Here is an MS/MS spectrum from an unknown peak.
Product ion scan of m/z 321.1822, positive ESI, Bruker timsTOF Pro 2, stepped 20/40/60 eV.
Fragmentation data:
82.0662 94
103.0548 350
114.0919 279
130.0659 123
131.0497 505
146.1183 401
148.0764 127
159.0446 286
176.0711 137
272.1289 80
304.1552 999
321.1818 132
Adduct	[M+H]+
Neutral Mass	320.1736
Precursor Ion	C17H25N2O4+
Fragments	304.1552 C17H22NO4+; 159.0446 C10H7O2+; 146.1183 C7H16NO2+; 131.0497 C9H7O+; 103.0548 C8H7+
Formula	C17H24N2O4
Groups	amide, methoxy, benzene ring, pyrrolidine
Name	2-{3-[(2S,4S)-4-methoxy-2-(methoxymethyl)pyrrolidin-1-yl]-3-oxopropyl}benzamide
Smiles	COCC1CC(OC)CN1C(=O)CCc1ccccc1C(N)=O
